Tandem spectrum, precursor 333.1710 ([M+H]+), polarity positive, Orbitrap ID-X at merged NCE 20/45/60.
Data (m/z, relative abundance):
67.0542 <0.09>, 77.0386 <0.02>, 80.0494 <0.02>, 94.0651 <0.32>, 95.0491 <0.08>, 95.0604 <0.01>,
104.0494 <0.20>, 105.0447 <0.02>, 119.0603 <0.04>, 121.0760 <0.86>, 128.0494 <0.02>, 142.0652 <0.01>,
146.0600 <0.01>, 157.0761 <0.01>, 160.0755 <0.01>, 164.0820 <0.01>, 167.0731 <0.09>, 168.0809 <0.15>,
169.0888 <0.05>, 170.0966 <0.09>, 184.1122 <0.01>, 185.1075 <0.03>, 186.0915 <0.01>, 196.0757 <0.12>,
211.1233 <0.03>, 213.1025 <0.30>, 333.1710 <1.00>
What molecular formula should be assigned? C20H20N4O. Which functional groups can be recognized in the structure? amide; benzene ring; pyridine; imidazole. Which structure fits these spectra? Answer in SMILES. O=C(NC1CCc2nc[nH]c2C1)c1cc(C2CC2)nc2ccccc12.
